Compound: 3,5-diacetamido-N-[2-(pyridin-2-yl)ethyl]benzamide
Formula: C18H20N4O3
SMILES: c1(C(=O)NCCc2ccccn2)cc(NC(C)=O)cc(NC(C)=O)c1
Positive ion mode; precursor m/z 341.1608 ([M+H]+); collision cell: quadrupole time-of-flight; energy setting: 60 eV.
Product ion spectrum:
149.072:1.00 C8H9N2O+
106.066:0.95 C7H8N+
107.062:0.93
108.045:0.51
191.083:0.30 C10H11N2O2+
80.051:0.23 C5H6N+
148.064:0.23 C8H8N2O+
78.035:0.20 C5H4N+
132.045:0.11 C8H6NO+
109.029:0.06
121.077:0.05 C7H9N2+
122.061:0.05
77.040:0.04 C6H5+
94.066:0.03 C6H8N+
104.051:0.03 C7H6N+
